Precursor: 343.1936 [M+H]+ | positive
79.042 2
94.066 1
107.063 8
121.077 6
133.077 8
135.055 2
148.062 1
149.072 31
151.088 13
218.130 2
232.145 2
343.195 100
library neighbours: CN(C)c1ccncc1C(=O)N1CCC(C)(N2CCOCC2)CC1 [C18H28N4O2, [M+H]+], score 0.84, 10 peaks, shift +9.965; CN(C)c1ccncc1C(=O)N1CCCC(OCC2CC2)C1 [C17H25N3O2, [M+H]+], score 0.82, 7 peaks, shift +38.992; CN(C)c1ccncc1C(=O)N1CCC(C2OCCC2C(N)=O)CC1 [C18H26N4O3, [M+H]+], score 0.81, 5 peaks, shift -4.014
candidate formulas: C11H25ClF2N8 (+1.3 ppm), C19H23FN4O (+2.1 ppm), C20H32Cl2 (-5.2 ppm), C14H23F5N4 (+5.9 ppm), C14H26N6O2S (+7.4 ppm); 42 CHNOPSFCl formulas within 10 ppm
formula: C19H23FN4O
fragments: 151.088 C8H11N2O+, 149.072 C8H9N2O+
smiles: CN(C)c1ccncc1C(=O)N1CCC(Nc2ccc(F)cc2)CC1
instrument: Bruker timsTOF Pro 2
collision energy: stepped 20/40/60 eV
ccs: 188.7
